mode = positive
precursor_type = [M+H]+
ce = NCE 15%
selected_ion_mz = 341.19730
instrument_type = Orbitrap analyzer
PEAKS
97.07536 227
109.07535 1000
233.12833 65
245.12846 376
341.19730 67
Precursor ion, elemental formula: C19H25N4O2+. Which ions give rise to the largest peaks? 245.12846 C14H17N2O2+; 233.12833 C13H17N2O2+; 109.07535 C6H9N2+; 97.07536 C5H9N2+. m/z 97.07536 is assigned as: C5H9N2+. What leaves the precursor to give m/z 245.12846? C5H8N2. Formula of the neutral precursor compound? C19H24N4O2. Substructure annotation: amide, benzene ring, indole, pyrazole. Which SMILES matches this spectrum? Cc1n[nH]c(C)c1CNC(=O)COc1cccc2c1ccn2C(C)C.
